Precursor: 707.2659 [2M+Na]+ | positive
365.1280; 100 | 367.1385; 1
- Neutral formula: C19H19FN2O3
- Instrument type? Bruker timsTOF Pro 2
- Collision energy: 40 eV
- CCS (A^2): 269.8
